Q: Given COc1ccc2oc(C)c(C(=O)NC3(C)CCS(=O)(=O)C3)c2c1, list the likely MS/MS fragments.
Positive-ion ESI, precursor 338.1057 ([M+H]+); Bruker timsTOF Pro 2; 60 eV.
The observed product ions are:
174.0318(100%)
189.0551(81%) (C11H9O3+)
118.0421(59%) (C8H6O+)
133.0655(52%) (C9H9O+)
161.0603(37%) (C10H9O2+)
146.0373(25%) (C9H6O2+)
90.0474(24%)
89.0394(9%)
103.0549(5%) (C8H7+)
77.0399(5%) (C6H5+)
82.0062(5%)
79.0554(4%)
